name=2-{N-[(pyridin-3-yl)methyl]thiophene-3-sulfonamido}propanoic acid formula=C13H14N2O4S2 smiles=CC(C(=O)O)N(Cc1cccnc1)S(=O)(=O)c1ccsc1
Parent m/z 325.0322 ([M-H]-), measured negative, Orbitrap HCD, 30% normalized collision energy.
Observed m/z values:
m/e  height  Ion
64.970  3  HO2S-
82.996  24  C4H3S-
146.957  100  C4H3O2S2-
169.007  10  C6H5N2O2S-
253.010  23  C10H9N2O2S2-
